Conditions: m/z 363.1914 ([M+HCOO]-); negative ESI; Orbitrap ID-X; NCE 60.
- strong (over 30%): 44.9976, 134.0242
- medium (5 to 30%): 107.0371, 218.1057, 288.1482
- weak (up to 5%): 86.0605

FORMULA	C18H26N2O3
PRECURSOR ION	C19H27N2O5-
NAME	1-butanoyl-N-(4-ethoxyphenyl)piperidine-4-carboxamide
SMILES	CCCC(=O)N1CCC(C(=O)Nc2ccc(OCC)cc2)CC1
